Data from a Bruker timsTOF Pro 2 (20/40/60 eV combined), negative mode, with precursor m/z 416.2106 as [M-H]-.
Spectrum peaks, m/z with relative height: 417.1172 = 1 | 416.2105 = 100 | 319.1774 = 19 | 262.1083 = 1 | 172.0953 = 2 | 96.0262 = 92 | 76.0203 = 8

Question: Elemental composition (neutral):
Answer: C21H28FN5O3
Question: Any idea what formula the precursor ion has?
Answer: C21H27FN5O3-
Question: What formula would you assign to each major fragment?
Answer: 319.1774 C16H23N4O3-; 96.0262 C5H3FN-
Question: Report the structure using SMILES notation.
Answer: COCCn1cc(C2C(CNC(=O)c3ccncc3F)CC(=O)N2C(C)(C)C)cn1
